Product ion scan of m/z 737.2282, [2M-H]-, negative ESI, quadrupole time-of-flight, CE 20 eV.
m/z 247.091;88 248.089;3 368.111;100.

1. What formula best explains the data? C16H23N3O3S2
2. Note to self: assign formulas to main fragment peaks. 368.111 C16H22N3O3S2-; 247.091 C13H15N2OS-
3. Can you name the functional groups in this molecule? sulfonamide; thioether; benzene ring; pyrimidine
4. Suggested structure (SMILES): CC(C)CCn1c(SCCCS(N)(=O)=O)nc2ccccc2c1=O
